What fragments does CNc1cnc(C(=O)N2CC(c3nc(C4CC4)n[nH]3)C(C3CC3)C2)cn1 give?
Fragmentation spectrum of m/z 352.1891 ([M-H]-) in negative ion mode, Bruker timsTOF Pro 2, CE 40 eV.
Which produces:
- LOW ABUNDANCE (0-5%): 172.0867 [C10H10N3-] 186.1007 215.1297 [C12H15N4-]
- LESS ABUNDANT (5-30%): 174.1034 [C10H12N3-] 188.1191 [C11H14N3-] 352.1901 [C18H22N7O-]
- ABUNDANT (30-100%): 217.1460 [C12H17N4-]
Ion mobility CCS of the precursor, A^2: 198.8
